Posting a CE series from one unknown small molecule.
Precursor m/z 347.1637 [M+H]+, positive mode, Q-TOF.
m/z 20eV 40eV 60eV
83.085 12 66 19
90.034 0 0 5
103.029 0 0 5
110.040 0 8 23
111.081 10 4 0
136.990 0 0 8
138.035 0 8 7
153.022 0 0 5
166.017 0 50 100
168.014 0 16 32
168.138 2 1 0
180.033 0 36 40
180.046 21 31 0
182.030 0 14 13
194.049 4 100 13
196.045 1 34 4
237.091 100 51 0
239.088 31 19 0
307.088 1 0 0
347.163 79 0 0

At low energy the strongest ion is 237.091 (C11H14ClN4+), but at high energy 166.017 (C7H5ClN3+) outgrows it.
Which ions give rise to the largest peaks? 237.091 C11H14ClN4+; 194.049 C9H9ClN3+; 180.033 C8H7ClN3+; 166.017 C7H5ClN3+; 111.081 C7H11O+; 83.085 C6H11+
MolecularFormula: C18H23ClN4O
Enter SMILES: N#Cc1cnc(N2CCCN(C(=O)CC3CCCC3)CC2)c(Cl)c1
